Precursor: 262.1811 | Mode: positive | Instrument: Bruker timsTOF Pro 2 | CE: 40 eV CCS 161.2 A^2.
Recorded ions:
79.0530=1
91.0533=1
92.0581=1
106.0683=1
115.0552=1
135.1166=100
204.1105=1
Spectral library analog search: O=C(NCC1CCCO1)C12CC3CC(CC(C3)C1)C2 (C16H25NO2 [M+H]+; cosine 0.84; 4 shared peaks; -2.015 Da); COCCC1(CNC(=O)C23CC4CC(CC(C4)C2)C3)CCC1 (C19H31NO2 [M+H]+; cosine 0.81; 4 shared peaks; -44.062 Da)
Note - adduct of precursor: [M+H-H2O]+
What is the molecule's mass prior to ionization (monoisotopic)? 279.1834
Which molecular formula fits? C16H25NO3
Deduce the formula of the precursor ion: C16H24NO2+
Suggested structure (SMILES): CC(C)C(NC(=O)C12CC3CC(CC(C3)C1)C2)C(=O)O
